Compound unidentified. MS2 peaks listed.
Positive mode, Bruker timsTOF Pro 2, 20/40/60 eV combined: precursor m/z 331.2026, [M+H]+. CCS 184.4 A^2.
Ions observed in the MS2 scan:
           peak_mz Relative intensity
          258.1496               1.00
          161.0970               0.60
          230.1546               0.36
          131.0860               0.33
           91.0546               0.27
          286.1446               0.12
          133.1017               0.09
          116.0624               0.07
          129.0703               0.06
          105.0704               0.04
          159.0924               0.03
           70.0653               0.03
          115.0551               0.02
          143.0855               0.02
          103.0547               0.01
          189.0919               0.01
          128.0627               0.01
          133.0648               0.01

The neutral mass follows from [M+H]+ as 331.2026 - 1.0073 = 330.1953 Da.
Neutral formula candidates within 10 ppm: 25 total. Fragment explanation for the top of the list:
C12H26N8OS +0.9 ppm, 84%
C19H26N2O3 +3.0 ppm, 100%
C9H24F2N8O3 +4.2 ppm, 86%
C13H27N6O2P +6.1 ppm, 95%
C12H23FN8O2 +7.6 ppm, 91%
Top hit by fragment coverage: C19H26N2O3 [+3.0 ppm, RDBE 8]
Peak-by-peak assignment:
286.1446 C17H20NO3+, loss of dimethylamine or ethylamine (C2H7N)
258.1496 C16H20NO2+, loss of C3H7NO
230.1546 C15H20NO+, loss of C4H7NO2
161.0970 C11H13O+, loss of C8H14N2O2
133.1017 C10H13+, loss of C9H14N2O3
131.0860 C10H11+, loss of C9H16N2O3
129.0703 C10H9+, loss of C9H18N2O3
116.0624 C9H8+, loss of C10H19N2O3
91.0546 C7H7+, loss of C12H20N2O3; benzyl/tropylium
Result: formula C19H26N2O3, SMILES CN(C)C(=O)C1CCCN1C(=O)COc1ccc2c(c1)CCCC2
